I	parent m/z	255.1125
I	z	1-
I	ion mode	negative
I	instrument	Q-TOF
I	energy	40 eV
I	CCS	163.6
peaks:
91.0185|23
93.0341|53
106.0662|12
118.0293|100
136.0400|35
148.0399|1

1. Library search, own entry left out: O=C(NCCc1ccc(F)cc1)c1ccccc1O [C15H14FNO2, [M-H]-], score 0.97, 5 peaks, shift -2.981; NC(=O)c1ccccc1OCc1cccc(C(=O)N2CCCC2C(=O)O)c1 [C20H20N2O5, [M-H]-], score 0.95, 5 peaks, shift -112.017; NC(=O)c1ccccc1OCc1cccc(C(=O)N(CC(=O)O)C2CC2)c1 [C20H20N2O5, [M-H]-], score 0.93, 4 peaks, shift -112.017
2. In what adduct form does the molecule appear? [M-H]-
3. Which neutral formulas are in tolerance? C13H15F3N2 (+4.1 ppm), C15H16N2O2 (-5.5 ppm), C8H16N8S (-8.1 ppm), C10H19F3N2S (-9.1 ppm); 19 CHNOPSFCl formulas within 10 ppm
4. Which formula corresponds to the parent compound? C15H16N2O2
5. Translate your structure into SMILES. Cc1ccc(CCNC(=O)c2ccccc2O)cn1
